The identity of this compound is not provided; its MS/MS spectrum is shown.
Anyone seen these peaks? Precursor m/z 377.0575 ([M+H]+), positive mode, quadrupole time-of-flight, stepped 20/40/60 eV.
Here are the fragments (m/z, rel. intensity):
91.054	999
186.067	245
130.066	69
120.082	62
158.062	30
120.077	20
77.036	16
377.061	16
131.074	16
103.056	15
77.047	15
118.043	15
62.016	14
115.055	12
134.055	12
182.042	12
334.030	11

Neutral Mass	376.0494
Precursor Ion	C17H15Cl2N4O2+
Fragments	186.067 C10H8N3O+, 91.054 C7H7+
Formula	C17H14Cl2N4O2
Smiles	COc1cc(Cl)c(Cl)cc1NC(=O)c1cn(Cc2ccccc2)nn1
